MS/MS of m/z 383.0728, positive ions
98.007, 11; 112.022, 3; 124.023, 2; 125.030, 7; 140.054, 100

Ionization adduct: [M+H]+. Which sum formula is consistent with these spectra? C16H18N2O5S2. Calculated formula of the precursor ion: C16H19N2O5S2+. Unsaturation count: 9. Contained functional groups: carboxylic acid, sulfonamide, benzene ring, thiazole. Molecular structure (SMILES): c1cnc(C(C)(CC)NS(=O)(=O)c2ccc3c(c2)CC(C(=O)O)O3)s1. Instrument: Bruker timsTOF Pro 2. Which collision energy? 20/40/60 eV combined. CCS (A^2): 187.6.
